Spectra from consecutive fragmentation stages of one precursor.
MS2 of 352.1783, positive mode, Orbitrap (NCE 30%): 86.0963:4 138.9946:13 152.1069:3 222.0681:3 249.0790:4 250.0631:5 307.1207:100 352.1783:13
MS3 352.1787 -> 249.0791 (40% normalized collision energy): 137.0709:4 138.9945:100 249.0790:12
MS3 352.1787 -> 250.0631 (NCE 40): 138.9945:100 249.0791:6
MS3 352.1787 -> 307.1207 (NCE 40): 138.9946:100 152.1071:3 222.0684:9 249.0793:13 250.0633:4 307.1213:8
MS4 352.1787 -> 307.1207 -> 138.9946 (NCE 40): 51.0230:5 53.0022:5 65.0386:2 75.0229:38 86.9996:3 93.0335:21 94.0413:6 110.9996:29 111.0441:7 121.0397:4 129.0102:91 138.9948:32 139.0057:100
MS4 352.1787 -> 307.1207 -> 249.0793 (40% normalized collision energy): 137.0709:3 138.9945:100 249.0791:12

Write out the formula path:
C18H27ClN3O2+ -(C5H13NO)-> C13H14ClN2O+
C18H27ClN3O2+ -(C5H14N2)-> C13H13ClNO2+
C18H27ClN3O2+ -(C2H7N)-> C16H20ClN2O2+ -(C9H16N2O)-> C7H4ClO+
C18H27ClN3O2+ -(C2H7N)-> C16H20ClN2O2+ -(C3H6O)-> C13H14ClN2O+
Adduct	[M+H]+
Formula	C18H26ClN3O2
Smiles	CN(C)CCCNC(=O)C1CCN(C(=O)c2ccccc2Cl)CC1
